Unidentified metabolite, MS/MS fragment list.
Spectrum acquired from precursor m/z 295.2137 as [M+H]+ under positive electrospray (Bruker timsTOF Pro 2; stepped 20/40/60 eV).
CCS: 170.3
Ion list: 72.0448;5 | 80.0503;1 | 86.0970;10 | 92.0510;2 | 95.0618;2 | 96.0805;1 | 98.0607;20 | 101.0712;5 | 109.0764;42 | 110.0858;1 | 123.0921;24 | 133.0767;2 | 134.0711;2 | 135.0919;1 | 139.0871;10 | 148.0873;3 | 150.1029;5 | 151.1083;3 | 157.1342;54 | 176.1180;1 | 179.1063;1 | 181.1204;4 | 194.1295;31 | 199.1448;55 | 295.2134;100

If [M+H]+ is correct, the neutral compound is 295.2137 - 1.0073 = 294.2064 Da.
Candidate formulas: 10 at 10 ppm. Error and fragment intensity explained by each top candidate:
C12H27FN4O3 -1.0 ppm, 28%
C13H31N2O3P -2.7 ppm, 27%
C15H26N4O2 +2.9 ppm, 94%
C8H23FN10O +8.1 ppm, 46%
Top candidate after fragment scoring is C15H26N4O2 at +2.9 ppm with RDBE 5.
Top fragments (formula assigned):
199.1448 C10H19N2O2+, loss of C5H8N2
194.1295 C10H16N3O+, loss of C5H11NO
157.1342 C8H17N2O+, loss of C7H10N2O
123.0921 C7H11N2+, loss of C8H16N2O2
109.0764 C6H9N2+, loss of C9H18N2O2
It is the C15H26N4O2 compound drawn as CCC(C)NC(=O)CN1CCOCC1c1c(C)n[nH]c1C.
